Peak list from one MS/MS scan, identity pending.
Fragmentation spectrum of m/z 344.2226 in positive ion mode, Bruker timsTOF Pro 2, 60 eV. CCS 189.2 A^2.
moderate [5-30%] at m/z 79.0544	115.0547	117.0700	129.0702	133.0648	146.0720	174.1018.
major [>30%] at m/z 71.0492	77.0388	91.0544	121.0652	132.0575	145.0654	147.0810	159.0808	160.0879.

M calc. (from [M+H]+): 344.2226 - 1.0073 = 343.2153 Da
formula_candidates=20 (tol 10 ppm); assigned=C21H29NO3; error=+1.7 ppm; rdbe=8
Identify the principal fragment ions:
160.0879 C11H12O+, loss of C10H18NO2
159.0808 C11H11O+, loss of C10H19NO2
147.0810 C10H11O+, loss of C11H19NO2
145.0654 C10H9O+, loss of C11H21NO2
132.0575 C9H8O+, loss of C12H22NO2
121.0652 C8H9O+, loss of C13H21NO2
91.0544 C7H7+, loss of C14H23NO3; benzyl/tropylium
77.0388 C6H5+, loss of C15H25NO3; phenyl
71.0492 C4H7O+, loss of C17H23NO2
The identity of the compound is COc1cccc(C2CCN(C(=O)C3CC3C3CCCO3)C2(C)C)c1, formula C21H29NO3.
